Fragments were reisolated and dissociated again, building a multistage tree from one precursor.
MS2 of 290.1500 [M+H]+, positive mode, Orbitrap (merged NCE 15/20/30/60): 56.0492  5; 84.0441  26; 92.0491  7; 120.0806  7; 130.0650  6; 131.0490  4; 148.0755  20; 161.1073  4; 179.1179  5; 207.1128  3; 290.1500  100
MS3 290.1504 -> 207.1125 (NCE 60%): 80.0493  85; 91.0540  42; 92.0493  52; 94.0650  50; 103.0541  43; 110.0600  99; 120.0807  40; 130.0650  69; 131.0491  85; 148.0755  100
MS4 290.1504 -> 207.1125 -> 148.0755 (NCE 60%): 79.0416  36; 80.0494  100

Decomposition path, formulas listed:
C15H20N3O3+ -(C4H5NO)-> C11H15N2O2+ -(C2H5NO)-> C9H10NO+
Formula: C15H19N3O3
Smiles: CN(C(=O)C1CCC(=O)N1)C1CCOC1c1cccnc1
